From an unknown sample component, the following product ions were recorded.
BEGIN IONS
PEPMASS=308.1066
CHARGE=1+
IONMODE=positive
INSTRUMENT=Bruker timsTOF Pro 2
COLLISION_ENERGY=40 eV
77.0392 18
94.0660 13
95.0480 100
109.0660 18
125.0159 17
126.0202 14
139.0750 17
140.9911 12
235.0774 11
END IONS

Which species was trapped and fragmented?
[M+H-H2O]+
Which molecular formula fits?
C16H20ClNO4
Any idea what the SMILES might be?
O=C(Cc1ccccc1Cl)NCC(C(=O)O)C1CCOCC1
Identify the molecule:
3-[2-(2-chlorophenyl)acetamido]-2-(oxan-4-yl)propanoic acid
